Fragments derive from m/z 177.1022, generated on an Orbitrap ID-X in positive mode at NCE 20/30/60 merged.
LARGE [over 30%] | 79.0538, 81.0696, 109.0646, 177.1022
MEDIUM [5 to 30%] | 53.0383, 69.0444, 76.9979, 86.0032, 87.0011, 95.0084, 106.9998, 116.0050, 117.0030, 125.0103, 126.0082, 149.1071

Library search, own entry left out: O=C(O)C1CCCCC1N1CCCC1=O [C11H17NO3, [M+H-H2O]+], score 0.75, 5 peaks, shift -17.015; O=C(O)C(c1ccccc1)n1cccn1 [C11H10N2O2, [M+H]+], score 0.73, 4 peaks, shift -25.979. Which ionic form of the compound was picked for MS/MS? [M+H-H2O]+. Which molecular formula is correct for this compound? C10H14N2O2. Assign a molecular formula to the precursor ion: C10H13N2O+. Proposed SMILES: O=C(O)C1CCCCC1n1cccn1.
